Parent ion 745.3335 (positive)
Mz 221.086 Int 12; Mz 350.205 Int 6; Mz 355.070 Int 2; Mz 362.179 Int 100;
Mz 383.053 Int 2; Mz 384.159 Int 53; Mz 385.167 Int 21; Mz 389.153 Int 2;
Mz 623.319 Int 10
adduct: [2M+Na]+
neutral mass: 361.1712
formula: C20H27NO3S
precursor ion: C40H54N2NaO6S2+
instrument: Bruker timsTOF Pro 2
collision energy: 40 eV
ccs: 250.7
